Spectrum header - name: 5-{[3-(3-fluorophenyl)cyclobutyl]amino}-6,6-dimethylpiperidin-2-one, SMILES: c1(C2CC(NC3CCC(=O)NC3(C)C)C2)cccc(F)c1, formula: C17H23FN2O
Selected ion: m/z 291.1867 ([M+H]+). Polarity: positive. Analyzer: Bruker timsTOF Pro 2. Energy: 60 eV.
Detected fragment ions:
81.069 2 C6H9+
82.065 3 C5H8N+
83.030 13
98.097 4 C6H12N+
101.038 3 C8H5+
109.045 100 C7H6F+
121.046 3 C8H6F+
127.055 6
128.062 8 C10H8+
133.045 11 C9H6F+
134.053 18 C9H7F+
146.053 4 C10H7F+
147.061 4 C10H8F+
